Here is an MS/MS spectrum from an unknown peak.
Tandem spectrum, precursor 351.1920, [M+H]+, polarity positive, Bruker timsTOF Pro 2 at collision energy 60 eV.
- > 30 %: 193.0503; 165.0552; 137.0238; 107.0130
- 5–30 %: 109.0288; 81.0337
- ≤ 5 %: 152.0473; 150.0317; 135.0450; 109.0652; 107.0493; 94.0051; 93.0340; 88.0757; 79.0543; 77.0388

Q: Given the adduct [M+H]+, what is the neutral mass? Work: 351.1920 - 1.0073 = 350.1847 Da.
At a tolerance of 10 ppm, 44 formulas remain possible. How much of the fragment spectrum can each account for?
C18H26N2O5 +1.6 ppm, 100%
C16H28F2N2O2S +2.2 ppm, 88%
C14H22N8O3 +9.2 ppm, 67%
Assigned: C18H26N2O5; ppm error +1.6; rings + double bonds 7.
Fragment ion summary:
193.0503 C10H9O4+, loss of C8H18N2O
165.0552 C9H9O3+, loss of C9H18N2O2
137.0238 C7H5O3+, loss of C11H22N2O2
109.0652 C7H9O+, loss of C11H18N2O4
109.0288 C6H5O2+, loss of C12H22N2O3
107.0130 C6H3O2+, loss of C12H24N2O3
81.0337 C5H5O+, loss of C13H22N2O4
79.0543 C6H7+, loss of C12H20N2O5
77.0388 C6H5+, loss of C12H22N2O5; phenyl
The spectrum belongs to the C18H26N2O5 compound C1CN(C(C)(C)CNC(=O)c2cc(OC)c3c(c2)OCCO3)CCO1.
